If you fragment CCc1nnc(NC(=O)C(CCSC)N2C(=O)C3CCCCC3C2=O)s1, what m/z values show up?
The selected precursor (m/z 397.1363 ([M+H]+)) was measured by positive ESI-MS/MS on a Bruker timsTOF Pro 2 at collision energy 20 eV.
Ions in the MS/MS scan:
high (> 30 %) at m/z 240.106 [C12H18NO2S+] / 268.101 [C13H18NO3S+] / 397.137 [C17H25N4O3S2+].
mid (5–30 %) at m/z 192.103 [C11H14NO2+] / 349.134 [C16H21N4O3S+].
low (≤ 5 %) at m/z 130.044 [C4H8N3S+] / 379.126 [C17H23N4O2S2+].
CCS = 192.8
